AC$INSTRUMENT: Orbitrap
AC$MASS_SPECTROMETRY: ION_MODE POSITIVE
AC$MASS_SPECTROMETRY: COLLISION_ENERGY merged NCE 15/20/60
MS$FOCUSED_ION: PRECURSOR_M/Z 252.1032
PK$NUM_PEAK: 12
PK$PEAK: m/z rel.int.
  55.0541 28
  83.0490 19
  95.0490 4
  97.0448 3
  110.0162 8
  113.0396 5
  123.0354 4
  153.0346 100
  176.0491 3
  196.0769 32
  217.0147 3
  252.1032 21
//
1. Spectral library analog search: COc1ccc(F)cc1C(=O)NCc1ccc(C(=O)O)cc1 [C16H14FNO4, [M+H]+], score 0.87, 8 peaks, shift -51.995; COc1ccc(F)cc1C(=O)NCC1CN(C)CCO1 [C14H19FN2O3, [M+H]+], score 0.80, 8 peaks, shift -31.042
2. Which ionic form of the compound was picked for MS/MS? [M+H-H2O]+
3. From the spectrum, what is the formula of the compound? C13H16FNO4
4. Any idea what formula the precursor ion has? C13H15FNO3+
5. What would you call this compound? 3-[(2-fluoro-4-methoxyphenyl)formamido]-2-methylbutanoic acid
6. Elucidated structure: COc1ccc(C(=O)NC(C)C(C)C(=O)O)c(F)c1
